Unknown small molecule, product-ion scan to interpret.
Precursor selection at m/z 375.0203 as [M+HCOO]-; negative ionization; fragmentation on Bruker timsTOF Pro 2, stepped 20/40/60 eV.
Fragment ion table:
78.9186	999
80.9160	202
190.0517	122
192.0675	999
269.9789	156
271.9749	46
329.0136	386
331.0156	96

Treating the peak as [M+HCOO]- leaves a neutral of 375.0203 - 44.9982 = 330.0221 Da.
The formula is C12H15BrN2O4 (+1.8 ppm, RDBE 6).
Working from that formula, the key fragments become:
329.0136 C12H14BrN2O4-, loss of formic acid from the adduct (CH2O2)
269.9789 C10H9BrNO3-, loss of C3H7NO3
192.0675 C10H10NO3-, loss of C3H6BrNO3
190.0517 C10H8NO3-, loss of C3H8BrNO3
78.9186 Br-, loss of C13H16N2O6; bromide
Fragment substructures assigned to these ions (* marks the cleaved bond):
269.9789 *C1(O)CCCN(C(=O)c2ccoc2Br)C1
192.0675 *c1occc1C(=O)N1CCCC(*)(O)C1
190.0517 *c1occc1C(=O)N1CCCC(*)(O)C1
On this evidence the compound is 2-[1-(2-bromofuran-3-carbonyl)-3-hydroxypiperidin-3-yl]acetamide (C12H15BrN2O4), SMILES NC(=O)CC1(O)CCCN(C(=O)c2ccoc2Br)C1.
